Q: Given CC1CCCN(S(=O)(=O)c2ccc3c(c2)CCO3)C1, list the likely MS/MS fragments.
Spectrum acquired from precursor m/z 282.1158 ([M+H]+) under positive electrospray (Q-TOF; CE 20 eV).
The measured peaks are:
strong (>30%): 183.012 282.116
medium (5-30%): 98.097 119.050 135.045
